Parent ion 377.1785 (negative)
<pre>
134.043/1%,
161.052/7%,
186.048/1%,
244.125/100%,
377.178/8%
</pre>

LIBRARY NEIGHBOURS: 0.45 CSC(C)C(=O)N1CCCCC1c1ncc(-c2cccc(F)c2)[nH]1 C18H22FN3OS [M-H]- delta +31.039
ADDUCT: [M-H]-
NEUTRAL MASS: 378.1856
FORMULA: C22H23FN4O
FRAGMENTS: 244.125 C14H15FN3-; 161.052 C9H6FN2-
SMILES: Cc1ccc(CC(=O)N2CCCCC2c2ncc(-c3cccc(F)c3)[nH]2)cn1
INSTRUMENT: Bruker timsTOF Pro 2
COLLISION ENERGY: 20/40/60 eV combined
CCS: 201.5
